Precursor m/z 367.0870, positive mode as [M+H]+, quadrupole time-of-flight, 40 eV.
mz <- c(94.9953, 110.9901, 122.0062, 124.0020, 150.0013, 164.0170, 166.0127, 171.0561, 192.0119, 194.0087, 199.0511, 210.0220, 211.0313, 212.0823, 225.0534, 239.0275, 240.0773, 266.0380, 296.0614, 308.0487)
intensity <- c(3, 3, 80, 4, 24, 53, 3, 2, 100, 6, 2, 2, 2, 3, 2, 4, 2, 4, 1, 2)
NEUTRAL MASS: 366.0787
PRECURSOR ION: C18H15N4O3S+
FRAGMENTS: 239.0275 C13H7N2OS+, 192.0119 C9H6NO2S+, 164.0170 C8H6NOS+, 150.0013 C7H4NOS+, 122.0062 C6H4NS+
FORMULA: C18H14N4O3S
RDBE: 14
SMILES: Cc1nnc(-c2ccccc2NC(=O)c2nc(-c3cccs3)oc2C)o1
